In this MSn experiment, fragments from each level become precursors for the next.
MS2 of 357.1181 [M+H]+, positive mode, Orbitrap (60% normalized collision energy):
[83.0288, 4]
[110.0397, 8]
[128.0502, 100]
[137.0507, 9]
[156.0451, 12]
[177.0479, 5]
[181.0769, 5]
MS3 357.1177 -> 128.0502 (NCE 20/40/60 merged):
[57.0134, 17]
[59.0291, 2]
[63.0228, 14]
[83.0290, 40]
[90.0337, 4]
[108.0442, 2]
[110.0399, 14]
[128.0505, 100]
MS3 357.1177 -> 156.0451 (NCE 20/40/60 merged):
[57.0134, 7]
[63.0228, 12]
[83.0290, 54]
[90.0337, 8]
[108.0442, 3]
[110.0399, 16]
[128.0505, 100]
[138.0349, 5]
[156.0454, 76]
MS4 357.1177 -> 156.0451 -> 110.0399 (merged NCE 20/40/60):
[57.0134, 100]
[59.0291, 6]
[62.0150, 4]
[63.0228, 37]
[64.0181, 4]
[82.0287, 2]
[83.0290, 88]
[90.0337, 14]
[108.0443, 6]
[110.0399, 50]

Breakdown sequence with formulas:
C18H18FN4OS+ -(C8H12FN3S)-> C10H6NO+
Formula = C18H17FN4OS
Smiles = c1(N2CCN(C(=O)c3ncc(F)cc3C)CC2)nsc2ccccc12
